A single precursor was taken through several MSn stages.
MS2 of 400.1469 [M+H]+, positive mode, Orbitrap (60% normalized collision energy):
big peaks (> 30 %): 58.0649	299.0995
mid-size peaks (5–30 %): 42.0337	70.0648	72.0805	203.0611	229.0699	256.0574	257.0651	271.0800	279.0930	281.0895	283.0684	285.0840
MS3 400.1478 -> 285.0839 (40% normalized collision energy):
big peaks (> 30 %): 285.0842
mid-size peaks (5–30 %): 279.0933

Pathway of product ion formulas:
C21H20F2N3O3+ -(C5H9NO2)-> C16H11F2N2O+
{"formula": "C21H19F2N3O3", "class": "Organoheterocyclic compounds > Quinolines and derivatives > Phenylquinolines", "smiles": "CN1CCN(c2cc3c(cc2F)c(=O)c(C(=O)O)cn3-c2ccc(F)cc2)CC1", "name": "Difloxacin"}
